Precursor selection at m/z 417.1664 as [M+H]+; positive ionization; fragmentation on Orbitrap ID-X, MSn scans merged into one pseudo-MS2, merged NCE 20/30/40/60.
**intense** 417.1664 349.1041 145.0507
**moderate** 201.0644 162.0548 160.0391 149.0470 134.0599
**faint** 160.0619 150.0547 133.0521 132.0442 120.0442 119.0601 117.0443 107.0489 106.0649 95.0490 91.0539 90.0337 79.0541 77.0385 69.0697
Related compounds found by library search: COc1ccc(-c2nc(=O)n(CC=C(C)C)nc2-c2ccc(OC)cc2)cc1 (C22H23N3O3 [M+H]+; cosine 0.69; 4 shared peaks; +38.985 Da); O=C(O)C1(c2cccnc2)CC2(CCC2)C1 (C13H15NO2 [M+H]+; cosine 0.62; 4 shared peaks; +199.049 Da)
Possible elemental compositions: C20H22F2N6S (-0.8 ppm), C22H20N6O3 (-1.4 ppm), C11H22F6N6O4 (-3.7 ppm); 83 CHNOPSFCl formulas within 5 ppm
Deduce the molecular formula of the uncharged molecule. C22H20N6O3
Which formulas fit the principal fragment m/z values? 349.1041 C17H13N6O3+; 201.0644 C9H7N5O+; 134.0599 C8H8NO+
Connectivity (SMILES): O=C1COc2ccccc2N1Cc1nc(-c2ccc3c(c2)nnn3C2CCCC2)no1
